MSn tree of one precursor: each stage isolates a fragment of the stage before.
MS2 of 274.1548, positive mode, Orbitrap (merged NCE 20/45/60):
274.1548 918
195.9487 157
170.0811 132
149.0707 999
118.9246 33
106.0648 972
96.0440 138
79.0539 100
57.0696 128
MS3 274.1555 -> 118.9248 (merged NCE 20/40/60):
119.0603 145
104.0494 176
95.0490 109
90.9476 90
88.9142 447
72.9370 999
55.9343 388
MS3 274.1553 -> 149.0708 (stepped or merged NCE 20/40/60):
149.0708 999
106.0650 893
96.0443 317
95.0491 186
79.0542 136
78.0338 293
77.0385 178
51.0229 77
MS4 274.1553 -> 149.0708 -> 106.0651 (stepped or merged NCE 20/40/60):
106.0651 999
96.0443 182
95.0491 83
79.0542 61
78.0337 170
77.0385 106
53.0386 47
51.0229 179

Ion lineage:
C15H20N3O2+ -(C7H11NO)-> C8H9N2O+ -(CHNO)-> C7H8N+
{"adduct": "[M+H]+", "formula": "C15H19N3O2", "smiles": "CCc1cccnc1NC(=O)c1cc(C(C)(C)C)on1"}
